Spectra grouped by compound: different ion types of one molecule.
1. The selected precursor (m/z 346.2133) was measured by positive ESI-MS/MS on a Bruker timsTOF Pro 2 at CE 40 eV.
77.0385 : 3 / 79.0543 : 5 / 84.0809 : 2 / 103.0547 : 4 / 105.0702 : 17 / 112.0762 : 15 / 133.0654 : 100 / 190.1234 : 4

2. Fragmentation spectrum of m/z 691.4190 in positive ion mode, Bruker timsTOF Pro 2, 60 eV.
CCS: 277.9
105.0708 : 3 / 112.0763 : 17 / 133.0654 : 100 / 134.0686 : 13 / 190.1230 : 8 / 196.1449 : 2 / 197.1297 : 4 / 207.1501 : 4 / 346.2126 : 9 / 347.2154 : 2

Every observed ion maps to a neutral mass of 345.2060 from 346.2133 as [M+H]+; 345.2059 from 691.4190 as [2M+H]+.
Question: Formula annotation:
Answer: C19H27N3O3
Question: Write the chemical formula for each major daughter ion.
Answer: from the [M+H]+ precursor, 190.1234 C12H16NO+; 133.0654 C9H9O+; 112.0762 C6H10NO+; 105.0702 C8H9+; 79.0543 C6H7+
Question: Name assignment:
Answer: N-[(2R)-2-[(4-ethylphenyl)formamido]propyl]-1-methyl-6-oxopiperidine-2-carboxamide
Question: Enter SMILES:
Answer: CCc1ccc(C(=O)NC(C)CNC(=O)C2CCCC(=O)N2C)cc1
